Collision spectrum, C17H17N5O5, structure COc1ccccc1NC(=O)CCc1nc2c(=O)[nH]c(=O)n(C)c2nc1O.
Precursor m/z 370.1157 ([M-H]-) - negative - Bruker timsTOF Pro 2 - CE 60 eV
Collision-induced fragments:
over 30%: 219.052 [C9H7N4O3-]
5 to 30%: 108.020 164.034 176.046 [C8H6N3O2-]
up to 5%: 107.037 120.020 136.039 [C7H6NO2-] 149.035 177.005 [C6HN4O3-] 192.029 205.036 [C8H5N4O3-] 206.045
CCS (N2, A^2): 185.3
